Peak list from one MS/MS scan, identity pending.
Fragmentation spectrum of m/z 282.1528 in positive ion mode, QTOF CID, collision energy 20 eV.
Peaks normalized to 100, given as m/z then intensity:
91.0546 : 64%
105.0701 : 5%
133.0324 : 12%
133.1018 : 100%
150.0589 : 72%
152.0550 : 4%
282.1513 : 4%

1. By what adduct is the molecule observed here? [M+H]+
2. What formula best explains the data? C15H23NO2S
3. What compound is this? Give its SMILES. CC(C)C(NCC1CCS(=O)(=O)C1)c1ccccc1
